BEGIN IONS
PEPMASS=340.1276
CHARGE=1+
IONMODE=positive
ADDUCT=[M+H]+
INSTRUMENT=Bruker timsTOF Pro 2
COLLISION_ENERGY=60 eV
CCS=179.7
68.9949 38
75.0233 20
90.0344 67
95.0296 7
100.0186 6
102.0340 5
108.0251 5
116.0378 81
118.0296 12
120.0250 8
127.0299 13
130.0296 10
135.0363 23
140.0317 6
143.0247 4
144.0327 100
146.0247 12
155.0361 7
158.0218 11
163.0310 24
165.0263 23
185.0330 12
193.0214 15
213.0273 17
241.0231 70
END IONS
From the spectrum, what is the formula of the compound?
C16H16F3N3O2
Structural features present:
amide, benzene ring, trifluoromethyl
Tentative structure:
O=C(c1ccc(-c2noc(C(F)(F)F)n2)cc1)N1CCCCCC1
